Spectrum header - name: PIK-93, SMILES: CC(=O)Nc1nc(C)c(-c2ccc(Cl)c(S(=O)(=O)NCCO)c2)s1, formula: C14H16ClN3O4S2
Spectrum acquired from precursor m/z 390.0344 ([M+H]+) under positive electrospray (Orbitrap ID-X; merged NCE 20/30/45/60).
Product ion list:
MZ=164.0271|INT=3
MZ=180.9877|INT=3
MZ=181.9827|INT=2
MZ=188.0406|INT=6
MZ=189.0486|INT=7 <C10H9N2S+>
MZ=198.9984|INT=2
MZ=205.9831|INT=2 <C10H5ClNS+>
MZ=223.0096|INT=7
MZ=224.0175|INT=100
MZ=225.0253|INT=7
MZ=256.0074|INT=14
MZ=265.0202|INT=2 <C12H10ClN2OS+>
MZ=348.0244|INT=52 <C12H15ClN3O3S2+>
MZ=390.0350|INT=31 <C14H17ClN3O4S2+>
